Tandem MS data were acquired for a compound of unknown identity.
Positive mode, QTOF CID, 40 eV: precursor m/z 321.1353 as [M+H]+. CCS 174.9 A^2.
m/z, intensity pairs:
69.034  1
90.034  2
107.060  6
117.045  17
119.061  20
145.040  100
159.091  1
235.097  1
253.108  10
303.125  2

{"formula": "C18H16N4O2", "rdbe": "13", "smiles": "O=C(Nc1ccc(NC(=O)C2CC2)cc1)c1ccc2[nH]cnc2c1"}
